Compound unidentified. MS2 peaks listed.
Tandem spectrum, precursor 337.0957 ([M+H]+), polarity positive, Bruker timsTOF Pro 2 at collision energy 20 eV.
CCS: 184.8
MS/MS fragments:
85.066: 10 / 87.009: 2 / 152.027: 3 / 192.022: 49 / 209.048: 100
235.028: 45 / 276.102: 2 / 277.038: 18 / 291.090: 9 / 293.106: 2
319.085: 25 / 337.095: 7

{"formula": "C16H17ClN2O4", "smiles": "CC(C)C(C(=O)O)C(=O)NCc1cc(-c2ccc(Cl)cc2)no1"}
